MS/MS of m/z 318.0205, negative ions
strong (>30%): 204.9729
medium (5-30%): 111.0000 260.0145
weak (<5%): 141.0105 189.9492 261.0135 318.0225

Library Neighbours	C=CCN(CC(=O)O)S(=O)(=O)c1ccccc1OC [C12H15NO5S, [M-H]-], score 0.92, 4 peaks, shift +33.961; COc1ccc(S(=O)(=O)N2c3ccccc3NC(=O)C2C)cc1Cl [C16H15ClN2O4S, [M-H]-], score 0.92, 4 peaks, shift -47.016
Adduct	[M-H]-
Candidate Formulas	C18H6FNO4 (-1.0 ppm), C12H14ClNO5S (-1.1 ppm), C8H10ClF4N5S (-1.2 ppm), C10H8ClF2N5O3 (-1.9 ppm), C6H9F4N7S2 (-6.0 ppm); 77 CHNOPSFCl formulas within 10 ppm
Formula	C12H14ClNO5S
Smiles	COc1ccc(S(=O)(=O)N(CC=C)CC(=O)O)cc1Cl
Instrument	Bruker timsTOF Pro 2
Collision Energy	stepped 20/40/60 eV
Ccs	173.8
